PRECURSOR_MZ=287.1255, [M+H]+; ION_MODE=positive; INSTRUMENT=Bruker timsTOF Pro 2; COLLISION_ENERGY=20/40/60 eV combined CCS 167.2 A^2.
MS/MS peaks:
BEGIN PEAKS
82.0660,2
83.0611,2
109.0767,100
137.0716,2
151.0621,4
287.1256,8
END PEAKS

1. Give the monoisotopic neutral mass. 286.1178
2. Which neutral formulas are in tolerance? C13H14N6O2 (+1.4 ppm), C7H20Cl2N8 (-2.0 ppm), C15H23ClOS (+8.4 ppm); 34 CHNOPSFCl formulas within 10 ppm
3. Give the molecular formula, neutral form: C13H14N6O2
4. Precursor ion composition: C13H15N6O2+
5. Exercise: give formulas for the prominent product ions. 151.0621 C6H7N4O+, 109.0767 C6H9N2+
6. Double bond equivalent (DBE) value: 10
7. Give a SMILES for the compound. o1nc(-c2cnc(OC)cn2)nc1C(C)c1cnn(C)c1
